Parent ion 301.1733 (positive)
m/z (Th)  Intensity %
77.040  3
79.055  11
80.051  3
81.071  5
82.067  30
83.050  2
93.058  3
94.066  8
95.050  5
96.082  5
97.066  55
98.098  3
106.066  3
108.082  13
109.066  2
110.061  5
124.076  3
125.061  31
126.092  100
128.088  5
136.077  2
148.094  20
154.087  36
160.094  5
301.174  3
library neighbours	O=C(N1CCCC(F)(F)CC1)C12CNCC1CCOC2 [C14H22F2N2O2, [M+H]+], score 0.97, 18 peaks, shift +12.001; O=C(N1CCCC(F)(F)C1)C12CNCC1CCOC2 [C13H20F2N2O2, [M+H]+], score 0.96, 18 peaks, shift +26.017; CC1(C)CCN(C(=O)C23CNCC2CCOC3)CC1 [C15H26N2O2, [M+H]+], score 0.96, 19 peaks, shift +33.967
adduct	[M+H]+
formula	C15H22F2N2O2
fragments	154.087 C8H12NO2+, 148.094 C7H12F2N+, 128.088 C7H11FN+, 126.092 C7H12NO+, 125.061 C7H9O2+, 97.066 C6H9O+, 82.067 C5H8N+, 81.071 C6H9+
rdbe	5
smiles	O=C(N1CCC2(CC1)CC2(F)F)C12CNCC1CCOC2
instrument	Bruker timsTOF Pro 2
collision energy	40 eV
